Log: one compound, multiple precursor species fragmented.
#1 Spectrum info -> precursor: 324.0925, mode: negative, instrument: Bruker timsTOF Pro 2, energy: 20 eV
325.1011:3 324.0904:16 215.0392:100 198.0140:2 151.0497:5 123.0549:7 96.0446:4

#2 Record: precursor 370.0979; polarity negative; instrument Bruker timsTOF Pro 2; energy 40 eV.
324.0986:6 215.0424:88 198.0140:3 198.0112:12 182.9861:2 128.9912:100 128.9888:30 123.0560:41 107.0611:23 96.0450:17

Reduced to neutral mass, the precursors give 325.0998 from 324.0925 as [M-H]-; 325.0997 from 370.0979 as [M+HCOO]-.
Formula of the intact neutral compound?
C15H17ClFN3O2
Which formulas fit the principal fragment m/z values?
from the [M+HCOO]- precursor, 198.0140 C9H6ClFNO-; 128.9912 C6H3ClF-; 123.0560 C6H7N2O-; 107.0611 C6H7N2-; 96.0450 C5H6NO-
Putative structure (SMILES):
Cc1noc(C)c1CNC(=O)NC(C)c1ccc(F)c(Cl)c1
